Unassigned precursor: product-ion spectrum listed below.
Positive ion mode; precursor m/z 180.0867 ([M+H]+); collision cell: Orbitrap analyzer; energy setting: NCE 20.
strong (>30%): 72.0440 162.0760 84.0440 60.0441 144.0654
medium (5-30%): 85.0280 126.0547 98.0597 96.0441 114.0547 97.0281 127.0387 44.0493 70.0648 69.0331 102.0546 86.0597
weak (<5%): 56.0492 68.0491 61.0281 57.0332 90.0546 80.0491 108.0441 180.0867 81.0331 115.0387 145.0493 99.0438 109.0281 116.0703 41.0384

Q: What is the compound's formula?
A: C6H13NO5
Q: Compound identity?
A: (2R,3R,4S,5R)-2-amino-3,4,5,6-tetrahydroxyhexanal
Q: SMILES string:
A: NC(C=O)C(O)C(O)C(O)CO
